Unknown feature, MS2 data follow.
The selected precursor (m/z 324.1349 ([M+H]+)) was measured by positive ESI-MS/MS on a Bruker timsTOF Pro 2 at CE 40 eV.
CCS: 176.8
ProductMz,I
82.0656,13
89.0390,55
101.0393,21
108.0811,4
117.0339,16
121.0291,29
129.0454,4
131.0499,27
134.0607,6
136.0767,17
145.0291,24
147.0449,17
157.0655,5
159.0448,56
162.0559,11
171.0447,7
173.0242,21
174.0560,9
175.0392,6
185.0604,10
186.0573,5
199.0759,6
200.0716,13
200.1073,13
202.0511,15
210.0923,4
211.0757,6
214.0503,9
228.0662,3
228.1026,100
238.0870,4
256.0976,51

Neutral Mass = 323.1270
Precursor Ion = C18H18N3O3+
Formula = C18H17N3O3
Rdbe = 12
Smiles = O=C(c1cc(=O)c2ccccc2o1)N1CCCC(n2cccn2)C1
Name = 2-[3-(1H-pyrazol-1-yl)piperidine-1-carbonyl]-4H-chromen-4-one
